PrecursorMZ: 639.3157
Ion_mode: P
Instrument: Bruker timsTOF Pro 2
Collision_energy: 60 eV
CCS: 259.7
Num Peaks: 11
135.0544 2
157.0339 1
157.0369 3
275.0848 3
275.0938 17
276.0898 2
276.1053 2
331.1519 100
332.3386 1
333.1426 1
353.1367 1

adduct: [2M+Na]+
neutral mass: 308.1637
formula: C18H20N4O
fragments: 331.1519 C18H20N4NaO+, 275.0938 C16H11N4O+, 157.0369 C7H6N2NaO+
groups: amide; nitrile; benzene ring; pyrazole
smiles: CC(C)(C)n1nc(C(=O)Nc2ccccc2C#N)cc1C1CC1
